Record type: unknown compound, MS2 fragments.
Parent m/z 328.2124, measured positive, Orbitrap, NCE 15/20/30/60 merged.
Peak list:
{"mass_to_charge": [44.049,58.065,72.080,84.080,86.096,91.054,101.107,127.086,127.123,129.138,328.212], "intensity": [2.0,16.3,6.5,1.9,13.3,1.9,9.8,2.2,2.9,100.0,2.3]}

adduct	[M+H]+
neutral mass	327.2059
fragments	129.138 C7H17N2+; 101.107 C5H13N2+; 86.096 C5H12N+; 72.080 C4H10N+; 58.065 C3H8N+
formula	C18H25N5O
smiles	CCN1CCCN(C(=O)Nc2cnn(Cc3ccccc3)c2)CC1
